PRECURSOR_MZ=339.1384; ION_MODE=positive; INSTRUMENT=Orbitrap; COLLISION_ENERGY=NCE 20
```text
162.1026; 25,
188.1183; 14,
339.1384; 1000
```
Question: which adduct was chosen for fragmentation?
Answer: [M+H]+
Question: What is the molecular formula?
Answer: C17H18N6S
Question: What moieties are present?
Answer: pyridine; piperazine; thiazole; pyrimidine
Question: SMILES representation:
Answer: c1(N2CCN(c3nc4cnccc4s3)CC2)ncnc2c1CCC2
